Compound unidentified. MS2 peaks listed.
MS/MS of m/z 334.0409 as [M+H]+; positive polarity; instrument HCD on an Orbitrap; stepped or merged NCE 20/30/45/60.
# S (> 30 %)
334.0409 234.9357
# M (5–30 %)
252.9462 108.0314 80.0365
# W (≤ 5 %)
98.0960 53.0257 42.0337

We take [M+H]+, so the intact neutral weighs 334.0409 - 1.0073 = 333.0336 Da.
Allowing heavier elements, C11H16IN3O fits at -0.6 ppm (RDBE 5).
Fragment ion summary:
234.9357 C5H4IN2O+, loss of C6H13N
108.0314 C5H4N2O+, loss of C6H13IN
80.0365 C4H4N2+, loss of C7H13INO
Annotation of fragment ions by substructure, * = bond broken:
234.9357 *C(=O)c1nn(C)cc1I
108.0314 *C(=O)c1nn(C)cc1*
80.0365 *c1cn(C)nc1*
Final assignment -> (4-iodo-1-methyl-1H-pyrazol-3-yl)(3-methylpiperidin-1-yl)methanone, C11H16IN3O, c1(I)cn(C)nc1C(=O)N1CCCC(C)C1
